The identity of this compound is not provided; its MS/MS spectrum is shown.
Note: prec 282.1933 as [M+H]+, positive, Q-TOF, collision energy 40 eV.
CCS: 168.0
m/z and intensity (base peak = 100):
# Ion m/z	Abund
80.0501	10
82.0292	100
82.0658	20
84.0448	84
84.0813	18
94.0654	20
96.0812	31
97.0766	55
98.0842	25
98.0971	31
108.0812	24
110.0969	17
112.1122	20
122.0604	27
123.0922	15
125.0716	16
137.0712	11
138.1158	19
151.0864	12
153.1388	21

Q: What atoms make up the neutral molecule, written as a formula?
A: C13H23N5O2
Q: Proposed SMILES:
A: CC1CN(CC(C)(C)O)CCN1C(=O)c1cn(C)nn1
